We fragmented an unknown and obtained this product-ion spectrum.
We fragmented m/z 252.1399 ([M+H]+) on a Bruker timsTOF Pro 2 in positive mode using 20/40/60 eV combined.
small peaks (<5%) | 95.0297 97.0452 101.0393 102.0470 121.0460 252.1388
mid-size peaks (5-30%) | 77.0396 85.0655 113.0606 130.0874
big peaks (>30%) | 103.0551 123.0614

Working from [M+H]+: M = 252.1399 - 1.0073 = 251.1326 Da.
Mass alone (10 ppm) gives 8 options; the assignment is C14H18FNO2, error +1.9 ppm, RDBE 6.
Candidate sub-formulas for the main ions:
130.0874 C6H12NO2+, loss of C8H7F
123.0614 C8H8F+, loss of C6H11NO2
113.0606 C6H9O2+, loss of C8H10FN
85.0655 C5H9O+, loss of C9H10FNO
Verdict: CC(NC(=O)C1CCOCC1)c1ccc(F)cc1 (formula C14H18FNO2).
